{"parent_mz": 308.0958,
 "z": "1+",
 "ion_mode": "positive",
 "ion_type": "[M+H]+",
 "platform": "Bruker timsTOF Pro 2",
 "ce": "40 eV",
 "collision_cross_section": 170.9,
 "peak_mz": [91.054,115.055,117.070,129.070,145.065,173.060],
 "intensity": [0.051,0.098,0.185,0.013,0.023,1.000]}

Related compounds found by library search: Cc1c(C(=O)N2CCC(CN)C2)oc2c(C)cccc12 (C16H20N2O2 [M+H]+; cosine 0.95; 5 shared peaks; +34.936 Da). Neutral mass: 307.0878. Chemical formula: C15H17NO4S. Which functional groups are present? amide; sulfone; benzene ring; furan. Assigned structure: Cc1ccc2c(C)c(C(=O)NC3CCS(=O)(=O)C3)oc2c1.
